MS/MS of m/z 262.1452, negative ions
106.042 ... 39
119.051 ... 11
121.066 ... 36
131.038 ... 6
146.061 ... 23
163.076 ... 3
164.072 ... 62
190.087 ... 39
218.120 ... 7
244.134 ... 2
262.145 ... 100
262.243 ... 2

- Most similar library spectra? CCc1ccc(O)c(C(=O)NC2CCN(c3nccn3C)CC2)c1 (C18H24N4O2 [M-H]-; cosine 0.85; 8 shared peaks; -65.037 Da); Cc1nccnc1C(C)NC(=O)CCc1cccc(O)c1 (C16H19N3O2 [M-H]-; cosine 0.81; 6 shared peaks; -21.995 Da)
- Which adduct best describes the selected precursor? [M-H]-
- MolecularFormula: C15H21NO3
- What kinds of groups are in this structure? amide; phenol; alcohol; benzene ring
- Proper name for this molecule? 4-ethyl-2-hydroxy-N-(3-hydroxy-2,2-dimethylcyclobutyl)benzamide
- Structure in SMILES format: CCc1ccc(C(=O)NC2CC(O)C2(C)C)c(O)c1
- Instrument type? Bruker timsTOF Pro 2
- Which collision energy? stepped 20/40/60 eV
- CCS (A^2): 168.2
